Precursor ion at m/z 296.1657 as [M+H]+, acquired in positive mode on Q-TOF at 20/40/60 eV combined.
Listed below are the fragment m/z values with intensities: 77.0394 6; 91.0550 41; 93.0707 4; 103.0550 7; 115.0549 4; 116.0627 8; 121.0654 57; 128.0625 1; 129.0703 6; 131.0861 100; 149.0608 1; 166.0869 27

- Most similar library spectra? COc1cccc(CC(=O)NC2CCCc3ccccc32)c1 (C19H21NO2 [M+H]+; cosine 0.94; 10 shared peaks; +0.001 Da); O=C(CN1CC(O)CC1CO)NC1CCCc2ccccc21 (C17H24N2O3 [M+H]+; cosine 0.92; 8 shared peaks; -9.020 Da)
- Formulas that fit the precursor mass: C19H21NO2 (+4.0 ppm), C14H22ClN5 (+6.9 ppm), C14H21F4NO (+8.5 ppm), C9H25N7S2 (-9.7 ppm); 18 CHNOPSFCl formulas within 10 ppm
- Based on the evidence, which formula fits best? C19H21NO2
- Top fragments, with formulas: 166.0869 C9H12NO2+, 131.0861 C10H11+, 129.0703 C10H9+, 121.0654 C8H9O+, 116.0627 C9H8+, 103.0550 C8H7+, 91.0550 C7H7+, 77.0394 C6H5+
- Does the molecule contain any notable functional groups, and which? amide, phenol, benzene ring
- In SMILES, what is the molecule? CC(C(=O)NC1CCCc2ccccc21)c1cccc(O)c1
